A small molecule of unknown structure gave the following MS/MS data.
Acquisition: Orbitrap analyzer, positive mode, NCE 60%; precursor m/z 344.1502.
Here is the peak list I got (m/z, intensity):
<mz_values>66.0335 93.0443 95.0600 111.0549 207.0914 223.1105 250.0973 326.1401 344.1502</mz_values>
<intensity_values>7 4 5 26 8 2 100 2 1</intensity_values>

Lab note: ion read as [M+H]+, so M = 344.1502 - 1.0073 = 343.1429 Da.
Candidate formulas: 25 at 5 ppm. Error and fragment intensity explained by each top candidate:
C12H18F5N5O -0.7 ppm, 100%
C12H21N7O3S +0.8 ppm, 100%
C20H17N5O -1.1 ppm, 100%
C9H22FN7O4S -2.6 ppm, 96%
C17H18FN5O2 -4.5 ppm, 100%
Tied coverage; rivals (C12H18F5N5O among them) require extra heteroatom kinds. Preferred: C20H17N5O, -1.1 ppm, RDBE 15.
Major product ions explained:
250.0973 C15H12N3O+, loss of C5H6N2
207.0914 C14H11N2+, loss of C6H7N3O
95.0600 C5H7N2+, loss of C15H11N3O
93.0443 C5H5N2+, loss of C15H13N3O
It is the C20H17N5O compound drawn as Cc1cncc(C(=O)Nc2cccc(-c3cn4cccc(C)c4n3)c2)n1.
